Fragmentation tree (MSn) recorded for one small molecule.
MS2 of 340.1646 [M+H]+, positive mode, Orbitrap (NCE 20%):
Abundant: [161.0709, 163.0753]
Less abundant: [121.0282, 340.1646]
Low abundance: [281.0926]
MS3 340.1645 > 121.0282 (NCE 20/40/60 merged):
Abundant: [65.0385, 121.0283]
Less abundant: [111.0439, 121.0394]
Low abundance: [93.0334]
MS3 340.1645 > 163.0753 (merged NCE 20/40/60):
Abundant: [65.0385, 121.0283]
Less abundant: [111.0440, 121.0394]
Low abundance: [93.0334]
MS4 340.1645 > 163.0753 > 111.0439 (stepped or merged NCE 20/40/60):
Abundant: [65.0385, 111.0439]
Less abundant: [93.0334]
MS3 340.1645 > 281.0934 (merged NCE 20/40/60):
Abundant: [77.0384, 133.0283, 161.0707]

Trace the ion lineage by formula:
C19H22N3O3+ -(C12H17N3O)-> C7H5O2+
C19H22N3O3+ -(C9H11N3O)-> C10H11O2+ -(C4H4)-> C6H7O2+
C19H22N3O3+ -(C3H9N)-> C16H13N2O3+
1. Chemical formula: C19H21N3O3
2. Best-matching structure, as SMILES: CC(C)Oc1ccc(C(=O)NCc2cc(-c3ccco3)n(C)n2)cc1
